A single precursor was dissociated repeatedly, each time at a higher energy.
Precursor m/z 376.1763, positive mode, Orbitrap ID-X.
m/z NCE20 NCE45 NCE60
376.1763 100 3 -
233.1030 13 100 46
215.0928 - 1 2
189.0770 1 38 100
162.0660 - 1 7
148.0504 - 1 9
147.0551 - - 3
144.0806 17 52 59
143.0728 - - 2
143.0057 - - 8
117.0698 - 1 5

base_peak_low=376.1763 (C21H22N5O2+); base_peak_high=189.0770 (C9H9N4O+)
1. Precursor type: [M+H]+
2. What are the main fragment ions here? 233.1030 C11H13N4O2+; 189.0770 C9H9N4O+; 144.0806 C10H10N+
3. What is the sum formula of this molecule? C21H21N5O2
4. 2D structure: O=c1c2cnc(N3CCOCC3)nc2ccn1CCc1c[nH]c2ccccc12
